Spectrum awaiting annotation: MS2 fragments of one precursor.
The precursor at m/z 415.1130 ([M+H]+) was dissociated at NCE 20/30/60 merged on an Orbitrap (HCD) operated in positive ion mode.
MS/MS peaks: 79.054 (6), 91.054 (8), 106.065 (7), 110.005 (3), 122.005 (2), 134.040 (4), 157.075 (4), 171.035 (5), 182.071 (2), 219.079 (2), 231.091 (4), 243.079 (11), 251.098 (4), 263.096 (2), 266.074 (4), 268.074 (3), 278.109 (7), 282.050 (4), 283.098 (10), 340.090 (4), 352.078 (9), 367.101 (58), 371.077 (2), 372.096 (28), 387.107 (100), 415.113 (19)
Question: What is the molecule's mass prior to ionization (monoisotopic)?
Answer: 414.1063
Question: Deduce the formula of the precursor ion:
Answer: C22H16FN6S+
Question: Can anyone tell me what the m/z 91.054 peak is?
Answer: C7H7+
Question: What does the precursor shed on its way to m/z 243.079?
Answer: C11H8S
Question: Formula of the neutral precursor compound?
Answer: C22H15FN6S
Question: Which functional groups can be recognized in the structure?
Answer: benzene ring, thiophene, pyrimidine, aryl fluoride
Question: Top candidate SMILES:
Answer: Cc1ccc(-n2nnnc2-c2cnc(-c3cccs3)nc2-c2ccccc2F)cc1
